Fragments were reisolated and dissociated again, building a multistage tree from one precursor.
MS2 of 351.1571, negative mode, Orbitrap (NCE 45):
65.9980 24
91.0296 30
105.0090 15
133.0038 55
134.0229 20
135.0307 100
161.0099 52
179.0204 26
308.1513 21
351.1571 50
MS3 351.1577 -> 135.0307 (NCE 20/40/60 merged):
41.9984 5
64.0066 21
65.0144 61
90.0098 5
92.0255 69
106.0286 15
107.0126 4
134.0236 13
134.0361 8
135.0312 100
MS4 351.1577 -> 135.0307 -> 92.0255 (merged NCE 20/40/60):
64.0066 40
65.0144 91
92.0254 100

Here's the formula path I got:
C18H19N6O2- -(C13H16N2O)-> C5H3N4O- -(CHNO)-> C4H2N3-
- Precursor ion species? [M-H]-
- So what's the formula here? C18H20N6O2
- Putative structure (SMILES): c1nc2c(C(=O)N3CCN(c4cccc(C)c4C)CC3)[nH]nc2c(=O)[nH]1
